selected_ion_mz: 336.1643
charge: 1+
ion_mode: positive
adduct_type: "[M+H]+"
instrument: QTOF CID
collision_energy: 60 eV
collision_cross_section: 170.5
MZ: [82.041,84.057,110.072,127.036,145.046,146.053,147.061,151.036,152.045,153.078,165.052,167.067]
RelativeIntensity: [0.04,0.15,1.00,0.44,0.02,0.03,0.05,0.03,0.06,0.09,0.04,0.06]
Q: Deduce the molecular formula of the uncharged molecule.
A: C16H19F2N5O
Q: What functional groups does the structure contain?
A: urea, benzene ring, aryl fluoride
Q: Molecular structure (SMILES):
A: CC(NC(=O)N1CC(Cc2ccc(F)c(F)c2)C1)c1nncn1C
